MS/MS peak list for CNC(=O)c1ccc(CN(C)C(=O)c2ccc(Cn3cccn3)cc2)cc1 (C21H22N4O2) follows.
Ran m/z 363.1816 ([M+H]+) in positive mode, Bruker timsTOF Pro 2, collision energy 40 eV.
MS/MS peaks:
m/z	INTENSITY	ion
91.0548	100	C7H7+
118.0418	4
119.0499	62	C8H7O+
120.0814	12	C8H10N+
146.0607	25	C9H8NO+
148.0761	8	C9H10NO+
157.0762	3	C10H9N2+
166.0782	4
177.1027	22	C10H13N2O+
179.0857	3
181.1016	5
185.0712	11	C11H9N2O+
207.0803	3	C15H11O+
224.1070	3	C15H14NO+
238.1226	4	C16H16NO+
264.1020	4	C17H14NO2+
266.1179	44	C17H16NO2+
267.1468	2
295.1440	6	C18H19N2O2+
332.1388	3	C20H18N3O2+
Collision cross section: 180.9
